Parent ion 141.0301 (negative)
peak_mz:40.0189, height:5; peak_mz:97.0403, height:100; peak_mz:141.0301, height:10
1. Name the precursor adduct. [M-H]-
2. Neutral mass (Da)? 142.0378
3. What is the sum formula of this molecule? C5H6N2O3
4. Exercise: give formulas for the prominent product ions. 97.0403 C4H5N2O-
5. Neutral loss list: CO2 (carbon dioxide) to 97.0403
6. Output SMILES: Cn1cc(C(=O)O)[nH]c1=O
7. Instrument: Orbitrap ID-X
8. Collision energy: 15% (normalized)
